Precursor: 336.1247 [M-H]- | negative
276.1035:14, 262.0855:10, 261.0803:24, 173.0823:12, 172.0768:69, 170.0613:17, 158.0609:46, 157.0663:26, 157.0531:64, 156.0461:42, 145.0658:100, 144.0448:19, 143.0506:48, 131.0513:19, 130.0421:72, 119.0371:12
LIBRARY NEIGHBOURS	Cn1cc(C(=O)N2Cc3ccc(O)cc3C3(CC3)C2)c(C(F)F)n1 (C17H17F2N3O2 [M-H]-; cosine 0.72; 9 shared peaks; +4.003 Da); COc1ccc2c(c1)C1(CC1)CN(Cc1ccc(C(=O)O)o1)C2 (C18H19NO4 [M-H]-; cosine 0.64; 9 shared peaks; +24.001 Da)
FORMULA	C20H19NO4
FRAGMENTS	172.0768 C11H10NO-, 158.0609 C10H8NO-, 157.0663 C11H9O-, 157.0531 C10H7NO-, 156.0461 C10H6NO-, 145.0658 C10H9O-, 143.0506 C10H7O-, 130.0421 C9H6O-
SMILES	COc1ccc2c(c1)C1(CC1)CN(C(=O)c1ccc(C(=O)O)cc1)C2
NAME	4-({6'-methoxy-2',3'-dihydro-1'H-spiro[cyclopropane-1,4'-isoquinolin]-2'-yl}carbonyl)benzoic acid
INSTRUMENT	Bruker timsTOF Pro 2
COLLISION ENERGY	60 eV
CCS	196.0
